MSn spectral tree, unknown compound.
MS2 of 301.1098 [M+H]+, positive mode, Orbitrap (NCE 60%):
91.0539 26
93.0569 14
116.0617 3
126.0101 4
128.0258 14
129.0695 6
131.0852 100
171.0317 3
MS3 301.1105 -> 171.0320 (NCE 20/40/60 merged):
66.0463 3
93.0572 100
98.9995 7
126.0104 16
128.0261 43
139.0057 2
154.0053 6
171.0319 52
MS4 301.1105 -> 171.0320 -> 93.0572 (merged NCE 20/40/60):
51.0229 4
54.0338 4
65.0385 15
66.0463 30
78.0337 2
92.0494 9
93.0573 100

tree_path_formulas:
C17H18ClN2O+ -(C10H10)-> C7H8ClN2O+ -(CHClNO)-> C6H7N+
- Neutral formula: C17H17ClN2O
- Top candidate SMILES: O=C(Nc1ccc(Cl)cc1)NC1CCCc2ccccc21
